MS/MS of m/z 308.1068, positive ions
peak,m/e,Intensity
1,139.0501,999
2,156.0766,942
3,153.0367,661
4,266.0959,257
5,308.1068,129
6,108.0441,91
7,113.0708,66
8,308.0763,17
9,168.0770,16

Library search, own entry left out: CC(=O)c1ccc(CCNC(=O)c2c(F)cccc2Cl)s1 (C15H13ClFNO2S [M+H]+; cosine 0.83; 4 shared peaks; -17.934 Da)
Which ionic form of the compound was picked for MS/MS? [M+H]+
Elemental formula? C14H17N3O3S
Assign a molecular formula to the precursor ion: C14H18N3O3S+
Proposed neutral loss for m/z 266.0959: C2H2O
Number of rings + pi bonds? 8
Functional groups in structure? amide; ketone; methoxy; thiophene; pyrazole
Annotated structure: c1(C(C)=O)ccc(CCNC(=O)c2cn(C)nc2OC)s1
Which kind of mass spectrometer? Orbitrap ID-X
CE: NCE 20
